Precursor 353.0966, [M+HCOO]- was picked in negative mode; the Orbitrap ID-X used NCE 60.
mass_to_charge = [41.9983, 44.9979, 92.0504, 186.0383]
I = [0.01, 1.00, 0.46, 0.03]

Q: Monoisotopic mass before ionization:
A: 308.0983
Q: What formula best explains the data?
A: C18H16N2OS
Q: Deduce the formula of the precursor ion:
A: C19H17N2O3S-
Q: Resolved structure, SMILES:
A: O=C(NCc1ccccc1-c1ccsc1)Nc1ccccc1
